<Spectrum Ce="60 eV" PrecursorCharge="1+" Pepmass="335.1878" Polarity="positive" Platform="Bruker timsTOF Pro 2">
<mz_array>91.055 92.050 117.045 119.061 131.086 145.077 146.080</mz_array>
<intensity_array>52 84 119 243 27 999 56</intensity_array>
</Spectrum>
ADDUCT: [M+H]+
FORMULA: C20H22N4O
FRAGMENTS: 145.077 C9H9N2+; 119.061 C7H7N2+; 117.045 C7H5N2+
SMILES: Cc1cccc2nc(CNC(=O)NC3CCc4ccccc4C3)cn12
NAME: 3-({5-methylimidazo[1,2-a]pyridin-2-yl}methyl)-1-(1,2,3,4-tetrahydronaphthalen-2-yl)urea
